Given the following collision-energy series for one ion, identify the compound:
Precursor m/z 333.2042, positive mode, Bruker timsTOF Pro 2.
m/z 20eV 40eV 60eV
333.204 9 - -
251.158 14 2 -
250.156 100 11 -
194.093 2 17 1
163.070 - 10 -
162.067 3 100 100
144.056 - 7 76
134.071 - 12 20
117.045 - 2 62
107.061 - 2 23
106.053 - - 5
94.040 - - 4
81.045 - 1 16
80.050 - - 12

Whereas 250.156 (C13H20N3O2+) is the most intense fragment under gentle conditions, 162.067 (C8H8N3O+) prevails under harsh ones.
{"adduct": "[M+H]+", "formula": "C16H24N6O2", "smiles": "COC1CC(c2nncn2C)N(c2cncc(OCC(C)C)n2)C1"}
